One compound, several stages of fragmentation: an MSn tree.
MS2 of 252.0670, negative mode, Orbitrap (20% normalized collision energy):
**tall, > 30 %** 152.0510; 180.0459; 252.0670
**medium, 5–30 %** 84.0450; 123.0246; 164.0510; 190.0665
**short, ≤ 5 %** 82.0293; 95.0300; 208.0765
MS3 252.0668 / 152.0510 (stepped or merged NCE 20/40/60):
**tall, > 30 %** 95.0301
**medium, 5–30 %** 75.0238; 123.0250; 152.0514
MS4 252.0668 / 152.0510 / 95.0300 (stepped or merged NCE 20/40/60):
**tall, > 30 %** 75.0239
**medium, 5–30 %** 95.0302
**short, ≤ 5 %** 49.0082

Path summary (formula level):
C12H11FNO4-, minus CH5FO4 gives C11H6N-
Ion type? [M-H]-
State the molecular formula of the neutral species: C12H12FNO4
Putative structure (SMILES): O=C(O)C1CC(O)CN1C(=O)c1ccc(F)cc1
